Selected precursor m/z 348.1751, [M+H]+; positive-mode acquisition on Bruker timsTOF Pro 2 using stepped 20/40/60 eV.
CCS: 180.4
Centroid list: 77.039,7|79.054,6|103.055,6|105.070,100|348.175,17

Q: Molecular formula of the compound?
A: C18H25N3O2S
Q: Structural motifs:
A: sulfonamide, benzene ring, pyrazole
Q: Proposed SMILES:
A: c1(C)c(S(=O)(=O)N(CC)C2CC2)c(C)nn1Cc1ccccc1C
